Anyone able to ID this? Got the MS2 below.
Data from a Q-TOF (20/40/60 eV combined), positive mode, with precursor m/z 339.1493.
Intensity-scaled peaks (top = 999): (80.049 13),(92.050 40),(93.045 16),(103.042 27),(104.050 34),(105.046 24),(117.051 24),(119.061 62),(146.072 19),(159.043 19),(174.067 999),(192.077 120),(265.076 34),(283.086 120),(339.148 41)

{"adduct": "[M+H]+", "precursor_ion": "C15H23N4O3S+", "fragments": "283.086 C11H15N4O3S+; 265.076 C11H13N4O2S+; 174.067 C9H8N3O+", "formula": "C15H22N4O3S", "smiles": "Cn1ncc(C(=O)NCCS(=O)(=O)C(C)(C)C)c1-n1cccc1"}
